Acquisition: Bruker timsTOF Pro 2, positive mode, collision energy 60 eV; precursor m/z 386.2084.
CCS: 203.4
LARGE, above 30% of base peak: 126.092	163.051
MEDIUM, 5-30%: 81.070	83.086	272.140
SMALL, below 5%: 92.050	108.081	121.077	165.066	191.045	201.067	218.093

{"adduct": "[M+H]+", "formula": "C21H27N3O4", "smiles": "Cn1c(=O)oc2cc(NC(=O)C3CCC(NC(=O)C4CCCC4)CC3)ccc21"}
